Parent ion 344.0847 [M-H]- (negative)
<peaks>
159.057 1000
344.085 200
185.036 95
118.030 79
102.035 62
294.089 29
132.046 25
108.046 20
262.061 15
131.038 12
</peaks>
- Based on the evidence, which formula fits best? C17H13F2N3O3
- Translate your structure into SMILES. O=C(Cc1n[nH]c(=O)c2ccccc12)Nc1ccccc1OC(F)F
- Library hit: N-[2-(difluoromethoxy)phenyl]-2-(4-oxo-3,4-dihydrophthalazin-1-yl)acetamide
- Instrument: Bruker timsTOF Pro 2
- Collision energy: stepped 20/40/60 eV
- CCS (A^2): 173.7
